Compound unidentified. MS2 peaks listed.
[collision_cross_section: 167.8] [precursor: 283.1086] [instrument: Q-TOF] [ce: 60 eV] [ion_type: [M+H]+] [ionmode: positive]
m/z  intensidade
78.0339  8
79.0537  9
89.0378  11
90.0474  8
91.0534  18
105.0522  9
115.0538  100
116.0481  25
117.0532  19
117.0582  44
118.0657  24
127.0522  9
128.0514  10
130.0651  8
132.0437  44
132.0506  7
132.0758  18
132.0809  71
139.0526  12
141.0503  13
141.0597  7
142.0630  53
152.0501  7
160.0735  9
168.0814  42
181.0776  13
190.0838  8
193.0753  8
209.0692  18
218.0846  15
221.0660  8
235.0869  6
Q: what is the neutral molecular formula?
C16H14N2O3
Report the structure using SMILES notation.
CC1Cc2ccccc2N1C(=O)c1ccc(C(=O)O)nc1
